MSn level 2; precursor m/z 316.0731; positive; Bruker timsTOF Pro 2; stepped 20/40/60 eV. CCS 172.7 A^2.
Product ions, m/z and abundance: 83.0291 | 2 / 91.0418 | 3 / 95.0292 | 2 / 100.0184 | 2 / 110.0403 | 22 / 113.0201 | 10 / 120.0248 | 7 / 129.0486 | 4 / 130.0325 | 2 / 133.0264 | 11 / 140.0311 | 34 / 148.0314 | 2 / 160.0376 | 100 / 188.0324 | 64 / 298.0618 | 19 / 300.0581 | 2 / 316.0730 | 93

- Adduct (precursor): [M+H]+
- Formula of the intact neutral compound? C13H12F3N3OS
- Putative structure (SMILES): O=C(Nc1nc(C)c(C)s1)c1ccc(C(F)(F)F)nc1C
